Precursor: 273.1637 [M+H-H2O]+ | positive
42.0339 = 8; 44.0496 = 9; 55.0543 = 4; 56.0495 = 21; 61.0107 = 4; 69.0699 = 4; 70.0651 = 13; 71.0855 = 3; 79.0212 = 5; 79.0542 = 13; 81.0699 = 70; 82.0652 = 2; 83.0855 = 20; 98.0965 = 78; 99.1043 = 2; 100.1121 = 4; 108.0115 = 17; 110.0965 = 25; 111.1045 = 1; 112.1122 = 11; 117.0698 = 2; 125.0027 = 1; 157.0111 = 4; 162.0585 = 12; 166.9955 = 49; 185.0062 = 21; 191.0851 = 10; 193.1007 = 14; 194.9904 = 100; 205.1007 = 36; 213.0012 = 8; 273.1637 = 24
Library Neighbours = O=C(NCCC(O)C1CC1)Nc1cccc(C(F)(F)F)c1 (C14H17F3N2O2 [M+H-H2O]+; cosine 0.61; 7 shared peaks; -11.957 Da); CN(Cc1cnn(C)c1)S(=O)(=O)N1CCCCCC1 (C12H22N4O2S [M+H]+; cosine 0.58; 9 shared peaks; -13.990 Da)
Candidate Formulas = C13H23F5O (+0.3 ppm), C13H24ClFN4 (-1.3 ppm), C13H26N2O3S (+2.0 ppm), C8H21F3N6O2 (-2.8 ppm); 8 CHNOPSFCl formulas within 5 ppm
Formula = C13H26N2O3S
Smiles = CC1CCN(S(=O)(=O)N(C)CC2(O)CCCC2)CC1
Instrument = Orbitrap ID-X
Collision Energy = NCE 30
